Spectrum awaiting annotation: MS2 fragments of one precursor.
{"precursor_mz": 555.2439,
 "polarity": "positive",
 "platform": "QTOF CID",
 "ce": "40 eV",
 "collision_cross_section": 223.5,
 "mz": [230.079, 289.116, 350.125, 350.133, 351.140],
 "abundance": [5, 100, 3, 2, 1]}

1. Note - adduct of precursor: [2M+Na]+
2. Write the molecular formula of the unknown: C13H18N2O4
3. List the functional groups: amide, alcohol, piperidine, furan
4. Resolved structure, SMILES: C(N)(=O)CC1(O)CCCN(C(=O)c2ccc(C)o2)C1
